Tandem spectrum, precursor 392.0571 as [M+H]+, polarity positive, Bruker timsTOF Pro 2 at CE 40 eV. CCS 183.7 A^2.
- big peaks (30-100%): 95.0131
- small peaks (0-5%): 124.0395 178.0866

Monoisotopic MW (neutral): 391.0490
Formula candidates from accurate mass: C18H15Cl2N3O3 (+2.0 ppm), C10H13ClF3N5O6 (-2.1 ppm), C10H18ClF4NO6S (+4.8 ppm); 186 CHNOPSFCl formulas within 10 ppm
So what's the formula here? C18H15Cl2N3O3
From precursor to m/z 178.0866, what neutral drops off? C8H4Cl2N2O
Substructures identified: amide, benzene ring, piperidine, furan, aryl chloride
In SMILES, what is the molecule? O=C(c1ccoc1)N1CCC(c2nc(-c3c(Cl)cccc3Cl)no2)CC1
